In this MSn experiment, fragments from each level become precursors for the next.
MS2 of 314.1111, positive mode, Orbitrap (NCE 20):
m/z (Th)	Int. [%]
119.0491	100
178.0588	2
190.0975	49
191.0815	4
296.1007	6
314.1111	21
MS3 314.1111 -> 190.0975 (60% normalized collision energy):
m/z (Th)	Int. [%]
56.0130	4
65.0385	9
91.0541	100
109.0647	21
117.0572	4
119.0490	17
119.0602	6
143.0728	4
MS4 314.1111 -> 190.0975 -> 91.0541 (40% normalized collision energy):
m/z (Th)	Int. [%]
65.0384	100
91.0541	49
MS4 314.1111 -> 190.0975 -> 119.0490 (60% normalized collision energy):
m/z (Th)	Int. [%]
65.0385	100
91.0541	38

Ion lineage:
C14H15F3N3O2+ -(C4H3F3O)-> C10H12N3O+ -(C3H5N3O)-> C7H7+
ADDUCT: [M+H]+
FORMULA: C14H14F3N3O2
SMILES: Cc1cccc(-c2nc(CNC(=O)CCC(F)(F)F)no2)c1
NAME: 4,4,4-trifluoro-N-{[5-(3-methylphenyl)-1,2,4-oxadiazol-3-yl]methyl}butanamide
